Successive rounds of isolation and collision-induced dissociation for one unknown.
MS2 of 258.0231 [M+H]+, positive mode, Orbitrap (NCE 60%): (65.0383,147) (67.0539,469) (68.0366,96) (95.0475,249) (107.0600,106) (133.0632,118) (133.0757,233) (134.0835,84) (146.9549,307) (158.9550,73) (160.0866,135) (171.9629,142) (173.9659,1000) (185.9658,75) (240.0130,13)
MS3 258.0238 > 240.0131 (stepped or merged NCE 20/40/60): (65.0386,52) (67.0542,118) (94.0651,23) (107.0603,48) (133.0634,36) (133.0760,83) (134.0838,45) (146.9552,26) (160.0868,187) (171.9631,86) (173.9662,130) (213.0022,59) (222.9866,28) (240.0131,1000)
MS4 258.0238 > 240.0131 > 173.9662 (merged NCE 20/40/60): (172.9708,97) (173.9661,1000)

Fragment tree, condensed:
C9H13BrN3O+ -(H2O)-> C9H11BrN3+ -(C5H6)-> C4H5BrN3+
formula	C9H12BrN3O
smiles	OC1(CNc2ncncc2Br)CCC1
name	1-{[(5-bromopyrimidin-4-yl)amino]methyl}cyclobutan-1-ol
